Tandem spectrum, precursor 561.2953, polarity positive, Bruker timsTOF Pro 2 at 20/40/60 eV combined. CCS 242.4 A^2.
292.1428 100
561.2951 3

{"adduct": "[2M+Na]+", "formula": "C16H19N3O", "fragments": "292.1428 C16H19N3NaO+"}
